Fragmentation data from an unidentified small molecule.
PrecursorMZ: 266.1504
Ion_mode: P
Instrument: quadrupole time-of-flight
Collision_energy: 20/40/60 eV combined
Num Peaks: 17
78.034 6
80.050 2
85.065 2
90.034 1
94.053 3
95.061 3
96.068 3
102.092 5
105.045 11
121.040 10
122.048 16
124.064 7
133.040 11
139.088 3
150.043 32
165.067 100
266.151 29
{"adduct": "[M+H]+", "precursor_ion": "C13H20N3O3+", "formula": "C13H19N3O3", "groups": "methoxy; urea; pyridine", "smiles": "COc1ccc(NC(=O)NCC2CCCO2)c(C)n1", "name": "1-(6-methoxy-2-methylpyridin-3-yl)-3-[(oxolan-2-yl)methyl]urea"}
